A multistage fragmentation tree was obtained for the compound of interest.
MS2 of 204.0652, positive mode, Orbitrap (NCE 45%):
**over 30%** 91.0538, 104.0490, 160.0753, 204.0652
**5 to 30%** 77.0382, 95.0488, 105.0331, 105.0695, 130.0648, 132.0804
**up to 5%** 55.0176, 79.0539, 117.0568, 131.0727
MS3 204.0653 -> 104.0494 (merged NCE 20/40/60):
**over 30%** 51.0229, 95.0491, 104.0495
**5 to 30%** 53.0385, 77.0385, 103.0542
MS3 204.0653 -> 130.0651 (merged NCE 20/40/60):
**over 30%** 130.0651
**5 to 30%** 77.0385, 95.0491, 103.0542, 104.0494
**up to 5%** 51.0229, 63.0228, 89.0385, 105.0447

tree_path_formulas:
C11H10NO3+ -(C2H2O3)-> C9H8N+
1. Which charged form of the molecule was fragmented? [M+H]+
2. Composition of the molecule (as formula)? C11H9NO3
3. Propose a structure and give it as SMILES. Cc1nc(-c2ccccc2)oc1C(=O)O
